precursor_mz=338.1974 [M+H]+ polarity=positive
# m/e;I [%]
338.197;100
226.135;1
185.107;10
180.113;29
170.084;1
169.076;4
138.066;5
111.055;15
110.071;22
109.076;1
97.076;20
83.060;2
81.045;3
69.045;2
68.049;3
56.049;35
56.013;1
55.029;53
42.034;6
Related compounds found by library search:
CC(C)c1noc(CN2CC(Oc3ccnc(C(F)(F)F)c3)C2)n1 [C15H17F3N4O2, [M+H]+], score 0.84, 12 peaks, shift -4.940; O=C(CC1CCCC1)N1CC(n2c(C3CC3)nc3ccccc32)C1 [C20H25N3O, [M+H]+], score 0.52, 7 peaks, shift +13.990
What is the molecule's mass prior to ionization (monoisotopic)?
337.1903
So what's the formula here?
C19H23N5O
Write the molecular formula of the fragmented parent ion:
C19H24N5O+
Determine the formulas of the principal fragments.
180.113 C9H14N3O+; 110.071 C5H8N3+; 97.076 C5H9N2+; 56.049 C3H6N+; 55.029 C2H3N2+
The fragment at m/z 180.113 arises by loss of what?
C10H10N2
SMILES:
CC(C)c1noc(CN2CC(n3c(C4CC4)nc4ccccc43)C2)n1
Instrument:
Orbitrap ID-X, MSn scans merged into one pseudo-MS2
Which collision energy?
merged NCE 20/30/40/60
